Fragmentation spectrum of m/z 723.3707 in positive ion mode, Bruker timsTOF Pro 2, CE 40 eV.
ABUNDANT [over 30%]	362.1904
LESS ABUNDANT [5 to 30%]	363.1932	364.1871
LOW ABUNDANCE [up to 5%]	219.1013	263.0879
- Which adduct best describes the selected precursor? [2M+H]+
- From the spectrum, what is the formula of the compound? C19H27N3O2S
